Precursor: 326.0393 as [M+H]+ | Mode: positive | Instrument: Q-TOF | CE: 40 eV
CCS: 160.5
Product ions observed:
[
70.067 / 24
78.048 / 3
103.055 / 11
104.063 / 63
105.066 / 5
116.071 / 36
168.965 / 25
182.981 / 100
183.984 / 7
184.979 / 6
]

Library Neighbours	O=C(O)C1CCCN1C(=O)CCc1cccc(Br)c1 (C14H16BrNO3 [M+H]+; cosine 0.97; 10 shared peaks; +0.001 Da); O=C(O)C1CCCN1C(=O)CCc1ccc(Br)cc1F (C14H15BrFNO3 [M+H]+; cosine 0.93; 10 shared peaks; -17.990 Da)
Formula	C14H16BrNO3
Diagnostic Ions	70.067 = pyrrolinium (proline/pyrrolidine immonium)
Smiles	c1ccc(Br)c(CCC(=O)N2CCCC2C(=O)O)c1
